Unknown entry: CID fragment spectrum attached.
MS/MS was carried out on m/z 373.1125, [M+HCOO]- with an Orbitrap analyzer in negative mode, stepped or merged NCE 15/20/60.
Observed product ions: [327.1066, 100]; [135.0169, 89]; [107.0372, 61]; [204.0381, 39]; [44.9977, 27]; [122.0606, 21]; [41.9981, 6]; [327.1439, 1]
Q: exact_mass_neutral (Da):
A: 328.1147
Q: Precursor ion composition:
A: C15H16F3N4O4-
Q: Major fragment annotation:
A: 327.1066 C14H14F3N4O2-; 135.0169 C4H2F3N2-; 122.0606 C7H8NO-; 41.9981 CNO-
Q: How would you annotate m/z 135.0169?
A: C4H2F3N2-
Q: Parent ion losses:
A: CH2O2 (formic acid from the adduct) to 327.1066
Q: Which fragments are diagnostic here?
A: 41.9981 = cyanate
Q: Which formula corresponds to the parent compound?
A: C14H15F3N4O2
Q: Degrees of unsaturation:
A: 8
Q: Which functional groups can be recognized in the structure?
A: methoxy, urea, benzene ring, pyrazole, trifluoromethyl
Q: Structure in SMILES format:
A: COc1cccc(NC(=O)NCCn2ccc(C(F)(F)F)n2)c1
